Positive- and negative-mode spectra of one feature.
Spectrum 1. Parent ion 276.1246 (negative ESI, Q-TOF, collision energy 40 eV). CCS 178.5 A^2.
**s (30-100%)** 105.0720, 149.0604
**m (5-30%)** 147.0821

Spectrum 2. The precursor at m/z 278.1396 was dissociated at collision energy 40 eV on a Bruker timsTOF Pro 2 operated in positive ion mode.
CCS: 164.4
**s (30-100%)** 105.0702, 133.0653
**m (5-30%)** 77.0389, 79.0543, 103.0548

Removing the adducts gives 277.1319 from 276.1246 as [M-H]-; 277.1323 from 278.1396 as [M+H]+.
Q: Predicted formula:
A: C15H19NO4
Q: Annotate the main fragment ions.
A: from the [M+H]+ precursor, 133.0653 C9H9O+; 105.0702 C8H9+; 103.0548 C8H7+; 77.0389 C6H5+
Q: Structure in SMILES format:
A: Cc1cc(C)cc(C(=O)N2CCOC(CC(=O)O)C2)c1
Q: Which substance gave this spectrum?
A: 2-[4-(3,5-dimethylbenzoyl)morpholin-2-yl]acetic acid
